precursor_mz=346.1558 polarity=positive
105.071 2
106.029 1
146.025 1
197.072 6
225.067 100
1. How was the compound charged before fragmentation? [M+H]+
2. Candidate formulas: C12H21FN7O2P (+2.0 ppm), C21H19N3O2 (+2.3 ppm), C12H25ClFN3O5 (+5.4 ppm), C14H16FN9O (+6.8 ppm), C18H20F5N (-8.9 ppm); 59 CHNOPSFCl formulas within 10 ppm
3. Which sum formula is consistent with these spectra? C21H19N3O2
4. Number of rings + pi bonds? 14
5. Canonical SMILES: CC(NC(=O)c1ccccc1NC(=O)c1ccncc1)c1ccccc1
6. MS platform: Bruker timsTOF Pro 2
7. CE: 40 eV
8. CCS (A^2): 191.5
